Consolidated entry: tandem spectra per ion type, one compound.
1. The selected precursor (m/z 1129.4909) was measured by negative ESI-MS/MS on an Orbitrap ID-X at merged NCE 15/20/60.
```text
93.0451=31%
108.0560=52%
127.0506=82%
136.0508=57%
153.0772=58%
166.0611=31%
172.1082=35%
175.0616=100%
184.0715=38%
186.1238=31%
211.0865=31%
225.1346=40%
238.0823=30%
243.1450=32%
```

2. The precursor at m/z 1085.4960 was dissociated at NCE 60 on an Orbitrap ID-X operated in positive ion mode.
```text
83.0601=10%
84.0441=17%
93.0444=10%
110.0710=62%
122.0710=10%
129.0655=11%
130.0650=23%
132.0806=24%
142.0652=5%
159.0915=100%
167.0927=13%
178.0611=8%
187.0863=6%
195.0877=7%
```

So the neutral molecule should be 1084.4927 from 1129.4909 as [M+HCOO]-, 1084.4887 from 1085.4960 as [M+H]+.
Formula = C51H68N14O11S
Fragments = from the [M+HCOO]- precursor, 238.0823 C10H12N3O4-
Np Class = Amino acids and Peptides > Oligopeptides > Linear peptides
Smiles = CSCCC(NC(=O)C(Cc1ccccc1)NC(=O)C(Cc1cnc[nH]1)NC(=O)CNC(=O)C(NC(=O)C(C)NC(=O)C(Cc1c[nH]c2ccccc12)NC(=O)C(CCC(N)=O)NC(=O)C1CCC(=O)N1)C(C)C)C(N)=O
Name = litorin
